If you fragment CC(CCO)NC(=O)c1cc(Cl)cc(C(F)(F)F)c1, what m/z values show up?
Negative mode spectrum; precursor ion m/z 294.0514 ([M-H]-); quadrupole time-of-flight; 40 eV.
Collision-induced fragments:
178.989|100
70.029|47
